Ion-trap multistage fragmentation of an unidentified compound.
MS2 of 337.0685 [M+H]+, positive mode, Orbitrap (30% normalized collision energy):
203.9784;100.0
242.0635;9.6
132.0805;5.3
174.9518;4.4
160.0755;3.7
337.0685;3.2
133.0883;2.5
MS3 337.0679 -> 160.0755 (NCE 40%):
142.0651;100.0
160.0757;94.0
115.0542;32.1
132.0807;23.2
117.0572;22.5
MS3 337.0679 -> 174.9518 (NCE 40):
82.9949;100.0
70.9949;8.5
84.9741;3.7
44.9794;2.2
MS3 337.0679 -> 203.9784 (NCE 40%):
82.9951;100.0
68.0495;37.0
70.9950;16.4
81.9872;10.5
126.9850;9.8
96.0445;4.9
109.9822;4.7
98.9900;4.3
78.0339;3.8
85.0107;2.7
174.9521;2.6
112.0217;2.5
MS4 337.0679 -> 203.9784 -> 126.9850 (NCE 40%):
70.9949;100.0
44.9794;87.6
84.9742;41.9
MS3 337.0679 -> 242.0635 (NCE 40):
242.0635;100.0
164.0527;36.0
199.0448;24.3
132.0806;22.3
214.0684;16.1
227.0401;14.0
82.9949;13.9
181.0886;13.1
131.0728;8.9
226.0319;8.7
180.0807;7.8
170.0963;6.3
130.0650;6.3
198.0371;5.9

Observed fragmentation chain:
C15H17N2O3S2+ -(C5H7NO2S2)-> C10H10NO+
C15H17N2O3S2+ -(C10H14N2)-> C5H3O3S2+
C15H17N2O3S2+ -(C9H11N)-> C6H6NO3S2+
C15H17N2O3S2+ -(CH5NO2S)-> C14H12NOS+
Chemical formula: C15H16N2O3S2. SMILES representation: c1(C(=O)N2CCc3cccc(C)c32)cc(S(=O)(=O)NC)cs1.
